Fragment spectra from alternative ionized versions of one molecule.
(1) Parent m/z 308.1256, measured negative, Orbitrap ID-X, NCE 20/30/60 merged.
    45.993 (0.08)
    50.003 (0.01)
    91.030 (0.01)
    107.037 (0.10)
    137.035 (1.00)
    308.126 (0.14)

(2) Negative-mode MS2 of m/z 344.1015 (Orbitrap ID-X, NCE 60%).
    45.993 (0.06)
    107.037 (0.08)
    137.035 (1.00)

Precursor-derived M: 309.1329 from 308.1256 as [M-H]-, 309.1321 from 344.1015 as [M+Cl]-.
1. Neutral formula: C14H19N3O5
2. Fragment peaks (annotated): from the [M+Cl]- precursor, 137.035 C6H5N2O2-, 45.993 NO2-
3. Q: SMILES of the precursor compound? O=C(CCN1CC(O)CC1CO)Nc1ccccc1[N+](=O)[O-]
